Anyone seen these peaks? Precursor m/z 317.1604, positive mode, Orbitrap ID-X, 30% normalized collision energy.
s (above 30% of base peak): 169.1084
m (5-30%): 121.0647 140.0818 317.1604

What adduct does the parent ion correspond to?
[M+H]+
Determine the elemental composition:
C16H20N4O3
Fragment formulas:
169.1084 C7H13N4O+; 140.0818 C6H10N3O+; 121.0647 C8H9O+
Suggested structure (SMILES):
Cc1ccc(CC(=O)N2CCCC(c3n[nH]c(=O)[nH]3)C2)cc1O
